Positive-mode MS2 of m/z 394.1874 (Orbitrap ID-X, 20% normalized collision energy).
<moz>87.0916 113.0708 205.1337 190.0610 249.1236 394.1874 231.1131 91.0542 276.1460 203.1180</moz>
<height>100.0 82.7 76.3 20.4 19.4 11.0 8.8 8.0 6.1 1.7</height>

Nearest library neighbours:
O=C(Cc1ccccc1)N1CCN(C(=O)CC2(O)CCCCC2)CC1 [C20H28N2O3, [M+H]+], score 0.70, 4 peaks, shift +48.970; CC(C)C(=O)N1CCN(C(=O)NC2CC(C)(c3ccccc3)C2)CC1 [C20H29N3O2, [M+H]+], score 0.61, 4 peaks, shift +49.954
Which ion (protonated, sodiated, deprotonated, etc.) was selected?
[M+H]+
Determine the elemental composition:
C21H23N5O3
Ring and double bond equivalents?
13
Which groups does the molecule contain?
amide, urea, benzene ring, piperazine, furan, pyrazole
Tentative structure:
c1ccoc1-c1nn(C)cc1NC(=O)N1CCN(C(=O)Cc2ccccc2)CC1
